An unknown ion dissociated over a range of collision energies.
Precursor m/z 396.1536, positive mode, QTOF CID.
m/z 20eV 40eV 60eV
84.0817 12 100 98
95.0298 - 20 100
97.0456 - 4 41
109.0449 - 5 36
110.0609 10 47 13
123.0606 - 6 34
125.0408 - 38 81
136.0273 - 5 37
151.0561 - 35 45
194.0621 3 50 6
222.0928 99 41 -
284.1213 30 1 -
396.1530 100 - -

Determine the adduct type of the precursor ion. [M+H]+. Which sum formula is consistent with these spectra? C19H20F3N3O3. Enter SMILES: O=C(Nc1cccnc1OCC(F)F)N1CCC(Oc2ccc(F)cc2)CC1.
